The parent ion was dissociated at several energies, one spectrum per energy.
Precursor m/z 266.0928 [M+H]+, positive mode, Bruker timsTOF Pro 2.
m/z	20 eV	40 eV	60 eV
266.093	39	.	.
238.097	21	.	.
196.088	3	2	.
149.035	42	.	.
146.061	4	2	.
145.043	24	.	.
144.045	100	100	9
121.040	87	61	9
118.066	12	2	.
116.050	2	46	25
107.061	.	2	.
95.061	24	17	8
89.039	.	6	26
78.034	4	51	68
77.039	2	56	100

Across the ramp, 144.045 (C9H6NO+) is the base peak at the low end and 77.039 (C6H5+) at the high end.
Give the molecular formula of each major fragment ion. 238.097 C14H12N3O+, 144.045 C9H6NO+, 121.040 C6H5N2O+, 118.066 C8H8N+, 116.050 C8H6N+, 95.061 C5H7N2+, 78.034 C5H4N+, 77.039 C6H5+. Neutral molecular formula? C15H11N3O2. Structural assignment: O=C(Nc1ccccn1)c1cc(-c2ccccc2)no1.
